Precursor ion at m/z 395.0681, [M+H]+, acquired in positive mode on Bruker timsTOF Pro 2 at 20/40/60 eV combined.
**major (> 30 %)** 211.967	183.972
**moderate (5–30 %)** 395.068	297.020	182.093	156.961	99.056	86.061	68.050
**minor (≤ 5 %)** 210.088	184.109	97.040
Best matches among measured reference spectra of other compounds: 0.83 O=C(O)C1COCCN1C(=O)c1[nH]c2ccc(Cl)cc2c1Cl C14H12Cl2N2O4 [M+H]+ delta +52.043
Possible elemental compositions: C17H16Cl2N4O3 (+2.2 ppm), C10H13Cl2FN10O2 (+6.1 ppm), C13H16F2N4O4S2 (+6.9 ppm), C11H18F3N2O6PS (+8.4 ppm); 222 CHNOPSFCl formulas within 10 ppm
Assigned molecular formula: C17H16Cl2N4O3
Which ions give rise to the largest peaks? 297.020 C13H11Cl2N2O2+, 211.967 C9H4Cl2NO+, 183.972 C8H4Cl2N+, 86.061 C4H8NO+, 68.050 C4H6N+
SMILES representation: [nH]1c(C(=O)N2CC(O)CC2c2nnc(CC)o2)c(Cl)c2cc(Cl)ccc12
